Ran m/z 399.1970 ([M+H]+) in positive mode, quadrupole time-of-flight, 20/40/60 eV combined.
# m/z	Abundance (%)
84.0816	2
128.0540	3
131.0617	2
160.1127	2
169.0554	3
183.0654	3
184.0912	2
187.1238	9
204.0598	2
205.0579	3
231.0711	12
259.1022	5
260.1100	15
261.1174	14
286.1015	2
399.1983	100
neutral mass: 398.1889
precursor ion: C20H27N6OS+
fragments: 261.1174 C13H17N4S+, 259.1022 C13H15N4S+, 231.0711 C11H11N4S+, 183.0654 C10H7N4+
diagnostic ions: 84.0816 = tetrahydropyridinium (piperidine type)
formula: C20H26N6OS
rdbe: 11
groups: aniline nitrogen, thioether, benzene ring, piperidine
smiles: CC(C)Cc1nc(CSc2nnc(N3CCCCC3)n2-c2ccccc2)no1
